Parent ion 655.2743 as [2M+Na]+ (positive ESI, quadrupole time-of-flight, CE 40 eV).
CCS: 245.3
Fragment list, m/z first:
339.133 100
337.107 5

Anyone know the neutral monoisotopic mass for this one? 316.1423. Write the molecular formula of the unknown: C17H20N2O4. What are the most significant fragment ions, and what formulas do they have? 339.133 C17H20N2NaO4+.
